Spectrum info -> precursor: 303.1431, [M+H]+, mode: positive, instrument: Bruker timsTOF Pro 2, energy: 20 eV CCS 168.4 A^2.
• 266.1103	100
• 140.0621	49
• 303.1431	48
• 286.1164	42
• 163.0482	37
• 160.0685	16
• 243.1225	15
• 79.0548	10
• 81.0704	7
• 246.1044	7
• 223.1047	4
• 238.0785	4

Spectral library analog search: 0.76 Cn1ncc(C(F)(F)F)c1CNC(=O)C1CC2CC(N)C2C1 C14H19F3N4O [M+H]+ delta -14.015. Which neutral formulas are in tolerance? C13H17F3N4O (+1.3 ppm), C13H20F2N4S (-6.1 ppm), C13H23ClN4S (+8.7 ppm), C15H20F2O4 (+9.5 ppm), C8H24ClN6O2P (-9.5 ppm); 33 CHNOPSFCl formulas within 10 ppm. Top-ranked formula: C13H17F3N4O. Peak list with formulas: 286.1164 C13H15F3N3O+, 266.1103 C13H14F2N3O+, 163.0482 C6H6F3N2+, 160.0685 C6H8F2N3+, 140.0621 C6H7FN3+. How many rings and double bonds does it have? 6. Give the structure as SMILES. FC(F)(F)c1cnn(C)c1CNC(=O)C1CC(N)C2CC12.
